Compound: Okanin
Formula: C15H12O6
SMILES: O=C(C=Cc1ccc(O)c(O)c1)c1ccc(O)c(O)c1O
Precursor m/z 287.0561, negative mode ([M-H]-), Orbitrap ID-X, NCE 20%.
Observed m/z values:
> 30 %: 135.0453 [C8H7O2-], 151.0039 [C7H3O4-], 169.0145, 287.0571 [C15H11O6-]. 5–30 %: 269.0464 [C15H9O5-].
